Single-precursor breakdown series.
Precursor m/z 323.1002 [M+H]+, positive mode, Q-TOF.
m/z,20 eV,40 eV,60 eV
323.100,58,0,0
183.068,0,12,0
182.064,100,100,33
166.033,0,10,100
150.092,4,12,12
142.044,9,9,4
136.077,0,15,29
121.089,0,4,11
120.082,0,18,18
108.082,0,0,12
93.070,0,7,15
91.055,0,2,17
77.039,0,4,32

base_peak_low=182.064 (C9H12NOS+); base_peak_high=166.033 (C8H8NOS+)
{"fragments": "182.064 C9H12NOS+; 166.033 C8H8NOS+; 150.092 C9H12NO+; 136.077 C8H10NO+; 121.089 C8H11N+; 120.082 C8H10N+; 108.082 C7H10N+; 91.055 C7H7+", "formula": "C14H18N4OS2", "smiles": "COc1c(C)cnc(CSc2nnc(NC3CC3)s2)c1C"}
